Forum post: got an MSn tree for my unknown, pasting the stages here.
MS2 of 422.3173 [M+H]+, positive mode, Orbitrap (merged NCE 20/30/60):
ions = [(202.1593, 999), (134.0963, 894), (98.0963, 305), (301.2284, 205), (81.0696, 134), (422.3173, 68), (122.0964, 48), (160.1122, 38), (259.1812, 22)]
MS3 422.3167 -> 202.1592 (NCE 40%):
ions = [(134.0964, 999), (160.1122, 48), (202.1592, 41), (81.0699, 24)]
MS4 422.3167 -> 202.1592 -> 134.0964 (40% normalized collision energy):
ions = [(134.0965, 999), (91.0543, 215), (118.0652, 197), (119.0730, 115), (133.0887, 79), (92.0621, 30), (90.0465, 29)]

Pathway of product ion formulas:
C27H40N3O+ -(C13H20N2O)-> C14H20N+ -(C5H8)-> C9H12N+
Which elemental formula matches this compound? C27H39N3O
Proper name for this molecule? Nevanimibe
Translate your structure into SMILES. CC(C)c1cccc(C(C)C)c1NC(=O)NCC1(c2ccc(N(C)C)cc2)CCCC1
